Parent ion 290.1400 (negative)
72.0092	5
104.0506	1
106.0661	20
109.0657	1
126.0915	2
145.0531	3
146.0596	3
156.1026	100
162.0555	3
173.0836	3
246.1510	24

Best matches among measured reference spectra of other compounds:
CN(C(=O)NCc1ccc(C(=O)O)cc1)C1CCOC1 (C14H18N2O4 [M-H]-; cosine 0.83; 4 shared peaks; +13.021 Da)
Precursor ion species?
[M-H]-
Formula:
C16H21NO4
MS2 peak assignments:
246.1510 C15H20NO2-; 162.0555 C9H8NO2-; 156.1026 C8H14NO2-; 106.0661 C7H8N-; 72.0092 C2H2NO2-
Canonical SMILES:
Cc1ccc(NC(=O)C2OCCC2C(C)C)cc1C(=O)O
Instrument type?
Bruker timsTOF Pro 2
Energy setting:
40 eV
Collision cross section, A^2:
181.3
